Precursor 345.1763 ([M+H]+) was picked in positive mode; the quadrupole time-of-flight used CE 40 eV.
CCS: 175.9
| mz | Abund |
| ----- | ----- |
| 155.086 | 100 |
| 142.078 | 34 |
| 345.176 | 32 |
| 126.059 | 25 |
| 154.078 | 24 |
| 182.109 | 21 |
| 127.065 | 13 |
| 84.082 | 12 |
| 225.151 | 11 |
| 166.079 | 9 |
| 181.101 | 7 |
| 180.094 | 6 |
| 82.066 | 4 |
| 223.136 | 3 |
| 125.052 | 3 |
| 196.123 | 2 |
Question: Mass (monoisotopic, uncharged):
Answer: 344.1682
Question: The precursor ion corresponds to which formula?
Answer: C15H26FN4O2S+
Question: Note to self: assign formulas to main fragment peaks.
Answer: 182.109 C9H13FN3+; 154.078 C7H9FN3+; 142.078 C6H9FN3+
Question: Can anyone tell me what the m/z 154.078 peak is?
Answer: C7H9FN3+
Question: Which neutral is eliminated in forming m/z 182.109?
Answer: C6H13NO2S
Question: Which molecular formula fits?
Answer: C15H25FN4O2S
Question: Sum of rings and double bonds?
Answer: 5
Question: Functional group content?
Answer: aniline nitrogen, sulfonamide, pyrrolidine, pyrimidine, aryl fluoride
Question: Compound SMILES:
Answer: CCCCS(=O)(=O)N1CCC(CNc2ncnc(CC)c2F)C1
